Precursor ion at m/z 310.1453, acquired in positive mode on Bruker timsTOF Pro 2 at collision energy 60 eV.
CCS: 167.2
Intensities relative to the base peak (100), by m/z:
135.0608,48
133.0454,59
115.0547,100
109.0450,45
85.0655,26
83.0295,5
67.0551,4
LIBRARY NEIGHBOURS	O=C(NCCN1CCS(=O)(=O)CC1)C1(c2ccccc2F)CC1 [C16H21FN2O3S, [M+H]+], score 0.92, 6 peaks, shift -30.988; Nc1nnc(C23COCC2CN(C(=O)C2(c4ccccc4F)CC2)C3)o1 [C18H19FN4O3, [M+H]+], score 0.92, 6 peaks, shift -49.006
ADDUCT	[M+H]+
NEUTRAL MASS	309.1376
FORMULA	C16H20FNO4
SMILES	O=C(O)C(CNC(=O)C1CCCCO1)Cc1cccc(F)c1
NAME	2-[(3-fluorophenyl)methyl]-3-[(oxan-2-yl)formamido]propanoic acid
